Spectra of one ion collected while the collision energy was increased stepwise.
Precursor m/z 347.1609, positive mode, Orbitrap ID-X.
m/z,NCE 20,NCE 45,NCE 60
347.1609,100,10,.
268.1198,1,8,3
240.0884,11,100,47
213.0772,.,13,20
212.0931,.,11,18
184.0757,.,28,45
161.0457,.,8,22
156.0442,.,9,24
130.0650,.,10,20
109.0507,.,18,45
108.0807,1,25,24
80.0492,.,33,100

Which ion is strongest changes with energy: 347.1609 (C19H19N6O+) at the low end, 80.0492 (C5H6N+) at the high end.
Adduct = [M+H]+
Formula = C19H18N6O
Smiles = CC1=C(C(=O)Nc2ccccc2C)C(c2cccnc2)n2ncnc2N1
